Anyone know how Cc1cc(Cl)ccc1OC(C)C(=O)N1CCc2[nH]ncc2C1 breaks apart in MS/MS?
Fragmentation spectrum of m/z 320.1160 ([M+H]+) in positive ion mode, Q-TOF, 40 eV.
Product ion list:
strong (>30%): 96.0687 [C5H8N2+] 122.0720 [C6H8N3+] 152.0956
medium (5-30%): 95.0611 [C5H7N2+] 106.0533 [C6H6N2+] 107.0602 [C6H7N2+] 124.0877 [C6H10N3+]
